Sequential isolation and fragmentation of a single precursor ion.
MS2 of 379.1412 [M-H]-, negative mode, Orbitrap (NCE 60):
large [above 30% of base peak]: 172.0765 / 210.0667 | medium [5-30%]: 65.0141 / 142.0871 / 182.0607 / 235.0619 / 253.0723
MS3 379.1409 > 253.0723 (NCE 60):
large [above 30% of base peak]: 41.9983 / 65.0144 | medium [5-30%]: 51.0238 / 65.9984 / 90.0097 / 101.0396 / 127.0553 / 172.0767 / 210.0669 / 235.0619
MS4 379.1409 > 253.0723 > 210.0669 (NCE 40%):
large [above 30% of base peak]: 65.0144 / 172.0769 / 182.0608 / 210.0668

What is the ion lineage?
C20H19N4O4- -(C7H10O2)-> C13H9N4O2- -(CHNO)-> C12H8N3O-
Write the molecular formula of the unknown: C20H20N4O4. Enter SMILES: O=C(NC1CCCCC1C(=O)O)c1c[nH]n2c(=O)cc(-c3ccccc3)nc12.
